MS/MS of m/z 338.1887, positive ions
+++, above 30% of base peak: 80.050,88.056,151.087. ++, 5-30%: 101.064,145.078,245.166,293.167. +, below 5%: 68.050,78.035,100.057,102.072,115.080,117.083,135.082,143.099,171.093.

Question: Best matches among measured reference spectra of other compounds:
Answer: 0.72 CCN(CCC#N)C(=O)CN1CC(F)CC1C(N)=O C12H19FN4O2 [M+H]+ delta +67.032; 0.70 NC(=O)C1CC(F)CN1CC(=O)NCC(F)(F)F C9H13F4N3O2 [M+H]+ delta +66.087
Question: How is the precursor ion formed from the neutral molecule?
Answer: [M+H]+
Question: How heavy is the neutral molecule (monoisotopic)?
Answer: 337.1802
Question: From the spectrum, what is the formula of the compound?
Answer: C17H24FN3O3
Question: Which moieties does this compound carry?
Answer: amide; tertiary amine; benzene ring; pyrrolidine
Question: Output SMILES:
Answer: Cc1cccc(C)c1OCCNC(=O)CN1CC(F)CC1C(N)=O
Question: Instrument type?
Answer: Bruker timsTOF Pro 2
Question: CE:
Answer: 40 eV
Question: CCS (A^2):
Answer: 176.0
